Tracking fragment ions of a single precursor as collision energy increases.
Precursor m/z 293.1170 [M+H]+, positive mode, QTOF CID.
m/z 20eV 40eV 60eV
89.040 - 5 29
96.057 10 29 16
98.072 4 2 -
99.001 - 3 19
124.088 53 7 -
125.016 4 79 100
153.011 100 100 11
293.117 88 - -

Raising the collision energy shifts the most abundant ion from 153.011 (C8H6ClO+) to 125.016 (C7H6Cl+).
Fragments: 153.011 C8H6ClO+, 125.016 C7H6Cl+, 124.088 C6H10N3+, 96.057 C4H6N3+, 89.040 C7H5+
Formula: C14H17ClN4O
Smiles: CCn1ncnc1C(C)NC(=O)c1cc(C)cc(Cl)c1
